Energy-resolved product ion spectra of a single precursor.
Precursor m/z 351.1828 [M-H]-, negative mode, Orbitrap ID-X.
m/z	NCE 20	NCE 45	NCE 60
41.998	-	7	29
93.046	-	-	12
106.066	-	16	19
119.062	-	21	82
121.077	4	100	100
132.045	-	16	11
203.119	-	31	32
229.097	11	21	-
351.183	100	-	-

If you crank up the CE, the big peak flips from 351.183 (C20H23N4O2-) to 121.077 (C7H9N2-).
Q: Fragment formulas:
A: 229.097 C13H13N2O2-; 203.119 C12H15N2O-; 132.045 C8H6NO-; 121.077 C7H9N2-; 119.062 C7H7N2-; 106.066 C7H8N-; 93.046 C5H5N2-; 41.998 CNO-
Q: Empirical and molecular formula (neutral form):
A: C20H24N4O2
Q: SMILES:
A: Cc1ccc(C(=O)NCC2CC2)cc1NC(=O)c1cnn2c1CCCC2
